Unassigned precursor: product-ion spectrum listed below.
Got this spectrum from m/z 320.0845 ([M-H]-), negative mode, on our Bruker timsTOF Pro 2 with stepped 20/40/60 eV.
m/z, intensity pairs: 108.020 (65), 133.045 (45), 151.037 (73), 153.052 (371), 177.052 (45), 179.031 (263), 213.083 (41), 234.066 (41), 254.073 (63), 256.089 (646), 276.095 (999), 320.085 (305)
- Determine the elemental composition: C15H13F2N3O3
- Assigned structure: O=C(O)Cn1cc(NC(=O)C2CC2c2ccc(F)c(F)c2)cn1
